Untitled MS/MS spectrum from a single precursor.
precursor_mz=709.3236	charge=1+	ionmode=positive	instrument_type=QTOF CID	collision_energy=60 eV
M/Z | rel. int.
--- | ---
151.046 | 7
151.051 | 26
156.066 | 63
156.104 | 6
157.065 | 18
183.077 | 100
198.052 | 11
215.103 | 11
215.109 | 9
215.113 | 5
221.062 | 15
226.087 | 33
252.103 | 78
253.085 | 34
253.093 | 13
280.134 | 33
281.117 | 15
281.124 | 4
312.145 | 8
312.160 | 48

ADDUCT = [2M+H]+
NEUTRAL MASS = 354.1580
PRECURSOR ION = C40H45N4O8+
FRAGMENTS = 312.160 C19H22NO3+, 252.103 C16H14NO2+, 226.087 C14H12NO2+, 183.077 C8H11N2O3+, 156.066 C7H10NO3+
FORMULA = C20H22N2O4
RDBE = 11
GROUPS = ester, methoxy, urea, benzene ring
SMILES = CCOc1ccc2ccccc2c1C1NC(=O)N(C)C(C)=C1C(=O)OC
NAME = methyl 4-(2-ethoxynaphthalen-1-yl)-1,6-dimethyl-2-oxo-1,2,3,4-tetrahydropyrimidine-5-carboxylate
